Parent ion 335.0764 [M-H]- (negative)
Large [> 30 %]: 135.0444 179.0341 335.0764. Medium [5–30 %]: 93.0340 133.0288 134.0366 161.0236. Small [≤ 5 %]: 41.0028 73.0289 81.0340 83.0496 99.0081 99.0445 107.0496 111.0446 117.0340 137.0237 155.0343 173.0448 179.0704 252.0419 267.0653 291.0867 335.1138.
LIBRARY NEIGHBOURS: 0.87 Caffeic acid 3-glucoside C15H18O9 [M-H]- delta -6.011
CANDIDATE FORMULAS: C11H17ClN4O6 (0.0 ppm), C10H23ClFN2O3PS (-0.8 ppm), C11H21N4O2PS2 (-2.0 ppm), C16H16O8 (-2.5 ppm), C12H21ClN4OS2 (-2.5 ppm); 48 CHNOPSFCl formulas within 5 ppm
FORMULA: C16H16O8
FRAGMENTS: 267.0653 C16H11O4-, 179.0341 C9H7O4-, 161.0236 C9H5O3-, 137.0237 C7H5O3-, 135.0444 C8H7O2-, 134.0366 C8H6O2-, 133.0288 C8H5O2-, 93.0340 C6H5O-
DIAGNOSTIC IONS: 179.0341 = caffeate
CLASS: Cinnamic acids and derivatives
NP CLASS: Shikimates and Phenylpropanoids > Phenylpropanoids (C6-C3) > Cinnamic acids and derivatives
SMILES: O=C(C=Cc1ccc(O)c(O)c1)OC1CC(C(=O)O)=CC(O)C1O
NAME: 5-O-Caffeoylshikimic acid
REPORTED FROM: Sarcandra glabra, Pteridium aquilinum, Equisetum bogotense and others
INSTRUMENT: Orbitrap ID-X
COLLISION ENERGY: merged NCE 20/30/60
